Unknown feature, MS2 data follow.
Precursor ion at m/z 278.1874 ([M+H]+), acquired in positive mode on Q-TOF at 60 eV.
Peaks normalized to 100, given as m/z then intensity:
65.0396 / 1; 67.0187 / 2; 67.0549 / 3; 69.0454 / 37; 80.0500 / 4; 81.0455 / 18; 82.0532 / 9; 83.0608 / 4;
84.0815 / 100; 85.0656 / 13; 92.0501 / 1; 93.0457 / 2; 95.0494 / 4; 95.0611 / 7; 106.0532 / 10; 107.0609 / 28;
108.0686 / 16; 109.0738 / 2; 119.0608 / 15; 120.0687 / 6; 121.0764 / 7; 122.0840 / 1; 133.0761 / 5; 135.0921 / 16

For [M+H]+ the neutral molecule weighs 278.1874 - 1.0073 = 277.1801.
The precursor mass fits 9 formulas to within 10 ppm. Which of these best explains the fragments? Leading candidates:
C15H23N3O2 +4.0 ppm, 75%
C10H21F2N7 -9.1 ppm, 47%
C8H20FN9O +9.5 ppm, 49%
The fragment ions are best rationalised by C15H23N3O2 (delta +4.0 ppm, RDBE 6).
Annotated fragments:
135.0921 C8H11N2+, loss of C7H13NO2
119.0608 C7H7N2+, loss of C8H17NO2
108.0686 C6H8N2+, loss of C9H16NO2
107.0609 C6H7N2+, loss of C9H17NO2
84.0815 C5H10N+, loss of C10H14N2O2; tetrahydropyridinium (piperidine type)
81.0455 C4H5N2+, loss of C11H19NO2
69.0454 C3H5N2+, loss of C12H19NO2
Substructures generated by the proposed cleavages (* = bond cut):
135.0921 *CCCCC(*)c1ncc[nH]1
119.0608 *CCCC(*)c1ncc[nH]1
108.0686 *CCC(*)c1ncc[nH]1
107.0609 *CCC(*)c1ncc[nH]1
On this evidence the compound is 1-[2-(1H-imidazol-2-yl)piperidin-1-yl]-2-(1-methoxycyclobutyl)ethan-1-one (C15H23N3O2), SMILES COC1(CC(=O)N2CCCCC2c2ncc[nH]2)CCC1.
